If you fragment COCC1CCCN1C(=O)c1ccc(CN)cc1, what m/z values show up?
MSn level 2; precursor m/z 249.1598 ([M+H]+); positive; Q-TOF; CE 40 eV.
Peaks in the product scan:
77.0389 7
79.0547 11
89.0390 51
91.0545 5
105.0340 42
106.0656 29
116.0501 16
134.0605 100
217.1342 6
Collision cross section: 157.5
